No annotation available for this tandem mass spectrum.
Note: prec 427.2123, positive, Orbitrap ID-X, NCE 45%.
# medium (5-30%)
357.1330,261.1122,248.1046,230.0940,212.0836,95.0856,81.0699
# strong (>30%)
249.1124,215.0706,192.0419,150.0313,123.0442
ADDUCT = [M+H]+
NEUTRAL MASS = 426.2042
PRECURSOR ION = C25H31O6+
FRAGMENTS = 249.1124 C14H17O4+; 230.0940 C14H14O3+; 215.0706 C13H11O3+; 192.0419 C10H8O4+; 150.0313 C8H6O3+; 123.0442 C7H7O2+; 95.0856 C7H11+; 81.0699 C6H9+
FORMULA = C25H30O6
RDBE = 11
CLASS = Phenylpropanoids and polyketides > Isocoumarins and derivatives
GROUPS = phenol, benzene ring
SMILES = CCCCCc1cc2cc(O)cc(Oc3c(O)cc(O)cc3CCCCC)c2c(=O)o1
